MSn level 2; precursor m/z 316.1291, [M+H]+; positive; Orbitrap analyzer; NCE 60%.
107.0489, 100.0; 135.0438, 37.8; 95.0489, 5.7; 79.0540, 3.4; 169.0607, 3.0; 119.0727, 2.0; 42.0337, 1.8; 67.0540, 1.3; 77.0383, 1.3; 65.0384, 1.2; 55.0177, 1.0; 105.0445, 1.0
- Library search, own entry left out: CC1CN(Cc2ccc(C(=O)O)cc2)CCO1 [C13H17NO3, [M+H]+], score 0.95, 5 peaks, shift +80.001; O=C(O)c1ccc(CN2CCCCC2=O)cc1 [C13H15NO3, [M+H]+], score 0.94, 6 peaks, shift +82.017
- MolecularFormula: C16H17N3O4
- Which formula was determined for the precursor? C16H18N3O4+
- Which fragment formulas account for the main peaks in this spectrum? 135.0438 C8H7O2+; 107.0489 C7H7O+; 95.0489 C6H7O+; 79.0540 C6H7+
- Output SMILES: Cc1n[nH]c(=O)c(C(=O)N(C)Cc2ccc(C(=O)O)cc2)c1C
